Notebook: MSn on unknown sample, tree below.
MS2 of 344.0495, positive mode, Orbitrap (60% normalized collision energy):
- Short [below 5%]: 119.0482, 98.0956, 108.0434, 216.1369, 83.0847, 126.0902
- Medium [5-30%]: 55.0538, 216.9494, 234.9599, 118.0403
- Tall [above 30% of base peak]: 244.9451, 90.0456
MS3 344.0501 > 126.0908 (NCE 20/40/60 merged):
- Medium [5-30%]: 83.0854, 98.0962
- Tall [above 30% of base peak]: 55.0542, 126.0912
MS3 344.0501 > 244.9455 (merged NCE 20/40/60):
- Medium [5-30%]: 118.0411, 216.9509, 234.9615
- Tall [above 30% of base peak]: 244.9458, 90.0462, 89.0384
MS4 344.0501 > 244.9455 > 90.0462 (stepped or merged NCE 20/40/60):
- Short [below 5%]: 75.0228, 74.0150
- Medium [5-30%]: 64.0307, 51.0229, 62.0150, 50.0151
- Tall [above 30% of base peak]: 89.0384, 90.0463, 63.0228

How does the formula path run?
C14H19INO+ -(C7H7I)-> C7H12NO+
C14H19INO+ -(C6H13N)-> C8H6IO+ -(CIO)-> C7H6+
What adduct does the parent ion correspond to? [M+H]+. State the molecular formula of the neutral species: C14H18INO. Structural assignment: Cc1ccc(C(=O)N2CCCCCC2)cc1I.
